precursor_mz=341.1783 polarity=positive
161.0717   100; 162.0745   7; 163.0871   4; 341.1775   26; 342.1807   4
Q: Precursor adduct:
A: [M+H]+
Q: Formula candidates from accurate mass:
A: C13H29ClN4O2S (+3.1 ppm), C19H21FN4O (+3.2 ppm), C11H25FN6O3S (+5.1 ppm); 41 CHNOPSFCl formulas within 10 ppm
Q: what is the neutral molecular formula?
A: C19H21FN4O
Q: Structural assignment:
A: c1cc(C(=O)Nc2c(F)cccc2N2CCCC2)cnc1NC1CC1
Q: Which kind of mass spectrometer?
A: Bruker timsTOF Pro 2
Q: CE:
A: 20 eV
Q: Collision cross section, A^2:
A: 183.6
